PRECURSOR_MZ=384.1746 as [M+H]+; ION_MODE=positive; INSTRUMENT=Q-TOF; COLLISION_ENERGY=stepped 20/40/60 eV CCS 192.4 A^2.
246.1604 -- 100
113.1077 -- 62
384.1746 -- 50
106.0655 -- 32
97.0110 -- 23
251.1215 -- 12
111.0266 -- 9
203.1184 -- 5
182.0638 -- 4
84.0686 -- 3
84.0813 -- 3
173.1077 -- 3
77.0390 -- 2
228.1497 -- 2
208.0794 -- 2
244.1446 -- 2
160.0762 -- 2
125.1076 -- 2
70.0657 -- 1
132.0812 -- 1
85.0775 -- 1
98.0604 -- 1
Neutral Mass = 383.1667
Formula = C21H25N3O2S
Precursor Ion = C21H26N3O2S+
Fragments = 251.1215 C13H19N2OS+; 246.1604 C14H20N3O+; 113.1077 C6H13N2+; 106.0655 C7H8N+; 97.0110 C5H5S+
Groups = amide, lactam, tertiary amine, benzene ring, piperazine, thiophene
Smiles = O=C(CCc1ccsc1)N1CCN(C2CCN(c3ccccc3)C2=O)CC1
